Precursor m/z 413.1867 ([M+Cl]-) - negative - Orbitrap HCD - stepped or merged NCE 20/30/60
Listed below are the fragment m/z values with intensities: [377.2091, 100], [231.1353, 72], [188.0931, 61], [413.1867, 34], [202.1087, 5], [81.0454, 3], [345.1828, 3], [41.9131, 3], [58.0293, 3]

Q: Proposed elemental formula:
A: C21H26N6O
Q: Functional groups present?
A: amide, benzene ring, imidazole, pyrimidine
Q: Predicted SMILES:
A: Cc1nc(NCCNC(=O)CCCc2ccccc2)cc(-n2ccnc2C)n1
